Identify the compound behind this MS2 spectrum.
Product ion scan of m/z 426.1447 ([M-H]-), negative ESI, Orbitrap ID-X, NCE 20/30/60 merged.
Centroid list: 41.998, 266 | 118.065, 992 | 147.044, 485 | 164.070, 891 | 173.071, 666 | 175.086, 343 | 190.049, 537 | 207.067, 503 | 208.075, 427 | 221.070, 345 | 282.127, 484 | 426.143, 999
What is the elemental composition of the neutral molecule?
C25H21N3O4
Top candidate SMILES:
O=C(Cn1nc(-c2ccc3ccccc3c2)ccc1=O)NC(Cc1ccccc1)C(=O)O
